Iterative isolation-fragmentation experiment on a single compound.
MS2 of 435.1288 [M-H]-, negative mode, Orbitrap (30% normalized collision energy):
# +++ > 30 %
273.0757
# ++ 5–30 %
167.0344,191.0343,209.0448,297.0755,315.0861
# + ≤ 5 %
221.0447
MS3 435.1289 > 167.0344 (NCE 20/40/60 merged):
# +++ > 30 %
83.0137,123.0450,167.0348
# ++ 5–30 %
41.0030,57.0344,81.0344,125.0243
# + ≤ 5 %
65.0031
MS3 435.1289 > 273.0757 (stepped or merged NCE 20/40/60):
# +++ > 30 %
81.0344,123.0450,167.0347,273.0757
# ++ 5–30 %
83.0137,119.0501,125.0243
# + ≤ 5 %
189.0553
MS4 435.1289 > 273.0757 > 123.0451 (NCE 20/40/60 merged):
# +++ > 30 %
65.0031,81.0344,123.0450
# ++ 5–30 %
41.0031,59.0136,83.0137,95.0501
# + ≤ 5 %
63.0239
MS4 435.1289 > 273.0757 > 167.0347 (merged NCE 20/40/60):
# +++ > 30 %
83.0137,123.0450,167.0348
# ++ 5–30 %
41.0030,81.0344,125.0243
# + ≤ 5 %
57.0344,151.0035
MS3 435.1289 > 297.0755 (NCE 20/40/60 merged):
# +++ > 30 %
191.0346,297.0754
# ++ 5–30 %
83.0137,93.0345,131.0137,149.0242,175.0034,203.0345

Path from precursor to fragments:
C21H23O10- -(C13H16O6)-> C8H7O4-
C21H23O10- -(C6H10O5)-> C15H13O5- -(C8H6O3)-> C7H7O2-
C21H23O10- -(C6H10O5)-> C15H13O5- -(C7H6O)-> C8H7O4-
C21H23O10- -(C4H10O5)-> C17H13O5-
Proposed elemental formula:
C21H24O10
To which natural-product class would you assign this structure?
Shikimates and Phenylpropanoids / Flavonoids
Output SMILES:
O=C(CCc1ccc(O)cc1)c1c(O)cc(OC2OC(CO)C(O)C(O)C2O)cc1O
Which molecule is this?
Trilobatin
Known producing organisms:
Lithocarpus polystachyus, Lithocarpus litseifolius, Lithocarpus pachyphyllus, Balanophora tobiracola and others
